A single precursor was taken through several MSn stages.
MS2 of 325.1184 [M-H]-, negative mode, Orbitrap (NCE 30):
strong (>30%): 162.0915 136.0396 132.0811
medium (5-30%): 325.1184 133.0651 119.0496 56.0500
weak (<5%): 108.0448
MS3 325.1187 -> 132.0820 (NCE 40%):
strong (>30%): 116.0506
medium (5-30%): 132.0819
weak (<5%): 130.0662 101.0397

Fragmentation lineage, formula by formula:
C18H17N2O4- -(C9H7NO4)-> C9H10N-
FORMULA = C18H18N2O4
SMILES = O=C(Nc1ccc2c(c1)OCO2)N1CCOC(c2ccccc2)C1
